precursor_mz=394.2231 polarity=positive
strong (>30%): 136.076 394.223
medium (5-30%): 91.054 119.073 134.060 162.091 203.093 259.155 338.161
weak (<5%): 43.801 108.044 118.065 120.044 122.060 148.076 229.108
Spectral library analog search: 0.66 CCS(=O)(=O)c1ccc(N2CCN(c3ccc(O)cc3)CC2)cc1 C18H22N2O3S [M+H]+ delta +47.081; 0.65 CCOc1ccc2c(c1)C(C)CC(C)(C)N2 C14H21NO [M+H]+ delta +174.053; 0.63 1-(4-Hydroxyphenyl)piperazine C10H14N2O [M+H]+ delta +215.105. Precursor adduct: [M+H]+. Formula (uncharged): C22H27N5O2. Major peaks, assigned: 338.161 C18H20N5O2+, 259.155 C14H19N4O+, 203.093 C10H11N4O+, 162.091 C10H12NO+, 136.076 C8H10NO+, 134.060 C8H8NO+, 119.073 C8H9N+, 118.065 C8H8N+. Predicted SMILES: CCC(C)n1ncn(-c2ccc(N3CCN(c4ccc(O)cc4)CC3)cc2)c1=O. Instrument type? Orbitrap ID-X. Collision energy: merged NCE 20/45/60.
